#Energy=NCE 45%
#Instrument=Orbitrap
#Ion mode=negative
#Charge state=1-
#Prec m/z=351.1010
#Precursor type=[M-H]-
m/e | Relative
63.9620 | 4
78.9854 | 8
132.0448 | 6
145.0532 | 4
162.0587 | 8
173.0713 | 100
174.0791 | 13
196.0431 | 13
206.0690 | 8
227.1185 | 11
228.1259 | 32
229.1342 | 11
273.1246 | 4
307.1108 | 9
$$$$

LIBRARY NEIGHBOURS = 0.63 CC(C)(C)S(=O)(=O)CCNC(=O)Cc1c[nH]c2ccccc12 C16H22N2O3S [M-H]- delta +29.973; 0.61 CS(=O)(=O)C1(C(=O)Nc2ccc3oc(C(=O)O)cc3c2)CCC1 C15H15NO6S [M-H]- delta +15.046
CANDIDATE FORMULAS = C11H18ClF5N4O (-1.9 ppm), C16H20N2O5S (-2.9 ppm), C8H22ClFN6O4S (-3.7 ppm); 53 CHNOPSFCl formulas within 5 ppm
FORMULA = C16H20N2O5S
SMILES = CS(=O)(=O)N1CCc2cc(C(=O)N3CCCC(C(=O)O)C3)ccc21
